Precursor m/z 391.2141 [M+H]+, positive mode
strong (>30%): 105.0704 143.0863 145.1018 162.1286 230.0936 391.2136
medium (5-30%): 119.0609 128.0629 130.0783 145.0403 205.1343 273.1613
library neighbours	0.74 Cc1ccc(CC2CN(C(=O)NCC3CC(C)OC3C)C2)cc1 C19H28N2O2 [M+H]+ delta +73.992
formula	C23H26N4O2
smiles	N1(C(=O)NCC(C)c2nc(-c3ccccc3)no2)CC(Cc2ccc(C)cc2)C1
name	3-[(4-methylphenyl)methyl]-N-[2-(3-phenyl-1,2,4-oxadiazol-5-yl)propyl]azetidine-1-carboxamide
instrument	Bruker timsTOF Pro 2
collision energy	stepped 20/40/60 eV
ccs	190.5
